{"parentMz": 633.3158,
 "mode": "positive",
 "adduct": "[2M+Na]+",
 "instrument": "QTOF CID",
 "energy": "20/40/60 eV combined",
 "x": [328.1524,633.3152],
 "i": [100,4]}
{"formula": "C17H23NO4"}
